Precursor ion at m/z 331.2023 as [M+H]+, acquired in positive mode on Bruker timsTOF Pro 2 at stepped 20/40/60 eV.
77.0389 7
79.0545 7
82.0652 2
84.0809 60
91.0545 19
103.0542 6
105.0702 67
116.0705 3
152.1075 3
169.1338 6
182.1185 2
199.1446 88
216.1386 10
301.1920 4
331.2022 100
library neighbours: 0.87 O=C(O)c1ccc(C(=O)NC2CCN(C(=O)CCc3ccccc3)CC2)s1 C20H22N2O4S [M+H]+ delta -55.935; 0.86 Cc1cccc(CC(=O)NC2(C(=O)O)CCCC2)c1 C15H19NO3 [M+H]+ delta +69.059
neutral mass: 330.1943
candidate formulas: C14H29F3N2OS (-0.7 ppm), C10H28FN6O3P (+1.7 ppm), C19H26N2O3 (+2.1 ppm), C13H28F2N2O5 (-4.9 ppm), C19H26F4 (-6.2 ppm); 25 CHNOPSFCl formulas within 10 ppm
formula: C19H26N2O3
diagnostic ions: 91.0545 = benzyl/tropylium, 84.0809 = tetrahydropyridinium (piperidine type), 77.0389 = phenyl
smiles: c1ccccc1CCC(=O)N1CCC(NC(=O)C2(C)COC2)CC1
name: 3-methyl-N-[1-(3-phenylpropanoyl)piperidin-4-yl]oxetane-3-carboxamide
